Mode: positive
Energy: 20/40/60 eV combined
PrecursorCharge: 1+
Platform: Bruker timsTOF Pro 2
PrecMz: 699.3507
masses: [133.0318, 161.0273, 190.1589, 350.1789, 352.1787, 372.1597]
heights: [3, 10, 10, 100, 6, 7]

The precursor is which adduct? [2M+H]+. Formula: C19H27NO3S. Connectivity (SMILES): Cc1cc(C)cc(C2CCN(C(=O)C3CCS(=O)(=O)CC3)CC2)c1.
